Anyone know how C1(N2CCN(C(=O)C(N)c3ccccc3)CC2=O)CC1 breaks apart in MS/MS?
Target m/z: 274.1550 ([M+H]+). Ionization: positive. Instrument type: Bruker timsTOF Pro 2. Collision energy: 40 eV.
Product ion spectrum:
strong (>30%): 229.135 201.140 106.066 91.055
medium (5-30%): 132.082 79.056 105.071 84.082 118.066 159.094 187.087 173.108 160.077 144.082
weak (<5%): 172.113 174.129
